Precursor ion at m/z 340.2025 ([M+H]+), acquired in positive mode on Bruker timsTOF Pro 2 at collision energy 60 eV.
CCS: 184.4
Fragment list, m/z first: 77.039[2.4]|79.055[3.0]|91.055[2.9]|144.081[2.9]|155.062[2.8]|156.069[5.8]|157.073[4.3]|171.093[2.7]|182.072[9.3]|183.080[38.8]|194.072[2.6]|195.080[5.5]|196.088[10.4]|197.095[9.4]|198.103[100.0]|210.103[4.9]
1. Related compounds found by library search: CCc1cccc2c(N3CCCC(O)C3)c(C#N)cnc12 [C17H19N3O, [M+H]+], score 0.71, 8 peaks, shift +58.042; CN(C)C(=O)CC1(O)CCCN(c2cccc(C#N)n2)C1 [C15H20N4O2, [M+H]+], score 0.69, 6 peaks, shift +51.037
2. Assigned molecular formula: C20H25N3O2
3. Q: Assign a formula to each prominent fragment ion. 210.103 C13H12N3+; 198.103 C12H12N3+; 196.088 C12H10N3+; 182.072 C11H8N3+; 79.055 C6H7+
4. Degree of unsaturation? 10
5. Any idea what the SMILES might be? Cc1cc(C)c2ncc(C#N)c(NCC3(CCO)CCOCC3)c2c1
